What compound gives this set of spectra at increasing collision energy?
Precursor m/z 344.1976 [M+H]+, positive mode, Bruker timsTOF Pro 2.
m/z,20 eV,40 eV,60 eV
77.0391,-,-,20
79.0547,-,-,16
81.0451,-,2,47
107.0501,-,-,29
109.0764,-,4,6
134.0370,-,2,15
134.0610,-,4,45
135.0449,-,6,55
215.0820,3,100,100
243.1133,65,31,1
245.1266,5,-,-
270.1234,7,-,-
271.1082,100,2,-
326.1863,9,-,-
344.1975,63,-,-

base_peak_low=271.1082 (C15H15N2O3+); base_peak_high=215.0820 (C12H11N2O2+)
1. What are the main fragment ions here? 271.1082 C15H15N2O3+; 243.1133 C14H15N2O2+; 215.0820 C12H11N2O2+; 135.0449 C8H7O2+; 134.0610 C8H8NO+; 107.0501 C7H7O+; 81.0451 C4H5N2+; 79.0547 C6H7+
2. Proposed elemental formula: C19H25N3O3
3. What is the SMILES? Cc1ccc(OCc2nnc(C3CCC3)o2)c(C(=O)NCC(C)C)c1
